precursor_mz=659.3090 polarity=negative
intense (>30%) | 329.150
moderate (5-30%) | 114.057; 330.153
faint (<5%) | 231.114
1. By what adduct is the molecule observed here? [2M-H]-
2. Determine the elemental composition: C18H22N2O4
3. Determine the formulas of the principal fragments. 329.150 C18H21N2O4-, 231.114 C13H15N2O2-, 114.057 C5H8NO2-
4. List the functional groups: carboxylic acid, amide, benzene ring, piperidine
5. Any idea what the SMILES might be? O=C(NCC1(C(=O)O)CC1)C1CCN(C(=O)c2ccccc2)CC1
6. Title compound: 1-{[(1-benzoylpiperidin-4-yl)formamido]methyl}cyclopropane-1-carboxylic acid
7. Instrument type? Bruker timsTOF Pro 2
8. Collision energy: 20/40/60 eV combined
9. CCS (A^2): 250.9
